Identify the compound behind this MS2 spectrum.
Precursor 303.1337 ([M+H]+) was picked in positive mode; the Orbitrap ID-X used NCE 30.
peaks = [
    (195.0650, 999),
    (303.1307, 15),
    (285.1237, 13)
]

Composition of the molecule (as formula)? C16H18N2O4
Identify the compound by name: 3,4,5-trimethoxy-N-(pyridin-2-ylmethyl)benzamide
Compound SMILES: COc1cc(C(=O)NCc2ccccn2)cc(OC)c1OC
